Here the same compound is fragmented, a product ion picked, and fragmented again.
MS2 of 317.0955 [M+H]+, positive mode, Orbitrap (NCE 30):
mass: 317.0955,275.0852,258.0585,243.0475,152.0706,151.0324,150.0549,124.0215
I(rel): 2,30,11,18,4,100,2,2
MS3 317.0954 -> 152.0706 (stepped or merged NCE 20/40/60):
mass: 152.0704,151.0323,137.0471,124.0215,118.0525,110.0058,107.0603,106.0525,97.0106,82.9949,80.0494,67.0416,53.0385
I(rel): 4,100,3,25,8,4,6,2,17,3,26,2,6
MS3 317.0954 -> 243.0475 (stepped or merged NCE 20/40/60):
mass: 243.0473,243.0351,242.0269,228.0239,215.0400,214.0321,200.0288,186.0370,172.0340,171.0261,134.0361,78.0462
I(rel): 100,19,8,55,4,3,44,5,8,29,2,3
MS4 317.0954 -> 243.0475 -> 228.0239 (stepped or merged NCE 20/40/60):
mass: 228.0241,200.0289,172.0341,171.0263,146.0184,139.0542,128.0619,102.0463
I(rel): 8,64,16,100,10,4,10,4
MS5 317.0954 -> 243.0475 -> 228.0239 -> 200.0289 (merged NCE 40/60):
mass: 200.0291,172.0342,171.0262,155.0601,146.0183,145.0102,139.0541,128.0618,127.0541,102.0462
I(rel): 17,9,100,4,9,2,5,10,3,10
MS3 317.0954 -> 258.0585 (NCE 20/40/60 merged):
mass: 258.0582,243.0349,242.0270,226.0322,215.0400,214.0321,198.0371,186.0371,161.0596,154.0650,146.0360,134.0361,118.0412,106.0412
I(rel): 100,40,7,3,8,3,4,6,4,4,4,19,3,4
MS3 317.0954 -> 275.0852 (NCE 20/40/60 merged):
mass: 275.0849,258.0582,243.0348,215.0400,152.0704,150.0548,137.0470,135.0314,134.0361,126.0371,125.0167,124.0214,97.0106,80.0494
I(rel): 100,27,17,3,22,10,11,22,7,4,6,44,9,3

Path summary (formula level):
C16H17N2O3S+ -(C8H7NOS)-> C8H10NO2+
C16H17N2O3S+ -(C2H6N2O)-> C14H11O2S+ -(CH3)-> C13H8O2S+ -(CO)-> C12H8OS+
C16H17N2O3S+ -(C2H5NO)-> C14H12NO2S+
C16H17N2O3S+ -(C2H2O)-> C14H15N2O2S+
1. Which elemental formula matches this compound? C16H16N2O3S
2. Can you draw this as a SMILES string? COc1ccc(C2CC(c3ccsc3)=NN2C(C)=O)cc1O
